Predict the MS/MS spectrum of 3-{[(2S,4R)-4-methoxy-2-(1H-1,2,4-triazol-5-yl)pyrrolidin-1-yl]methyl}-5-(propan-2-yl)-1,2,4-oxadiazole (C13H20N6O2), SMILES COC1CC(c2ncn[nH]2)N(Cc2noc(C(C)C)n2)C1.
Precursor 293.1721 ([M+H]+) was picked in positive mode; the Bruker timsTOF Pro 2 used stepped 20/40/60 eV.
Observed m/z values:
293.173 6
224.140 2
181.110 100
149.083 3
122.072 4
120.057 5
96.057 2
86.061 10
